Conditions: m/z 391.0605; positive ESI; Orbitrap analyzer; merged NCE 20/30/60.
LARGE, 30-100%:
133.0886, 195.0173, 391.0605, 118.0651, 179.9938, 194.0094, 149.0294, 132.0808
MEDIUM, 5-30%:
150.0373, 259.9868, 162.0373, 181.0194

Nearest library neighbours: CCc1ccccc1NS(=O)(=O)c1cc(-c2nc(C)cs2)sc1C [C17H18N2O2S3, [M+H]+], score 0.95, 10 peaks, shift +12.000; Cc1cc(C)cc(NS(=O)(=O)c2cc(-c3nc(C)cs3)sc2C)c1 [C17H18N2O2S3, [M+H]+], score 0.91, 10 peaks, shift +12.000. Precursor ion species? [M+H]+. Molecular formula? C18H18N2O2S3. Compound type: Organoheterocyclic compounds / Indoles and derivatives. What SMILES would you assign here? Cc1csc(-c2cc(S(=O)(=O)N3c4ccccc4CC3C)c(C)s2)n1.
